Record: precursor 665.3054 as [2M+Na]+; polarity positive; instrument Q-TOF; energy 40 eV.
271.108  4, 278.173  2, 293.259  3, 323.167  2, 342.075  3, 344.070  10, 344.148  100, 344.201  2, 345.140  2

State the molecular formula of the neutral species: C17H23NO5.
